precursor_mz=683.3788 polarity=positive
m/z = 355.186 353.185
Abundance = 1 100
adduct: [2M+Na]+
neutral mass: 330.1943
formula: C19H26N2O3
instrument: Bruker timsTOF Pro 2
collision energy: 40 eV
ccs: 262.2
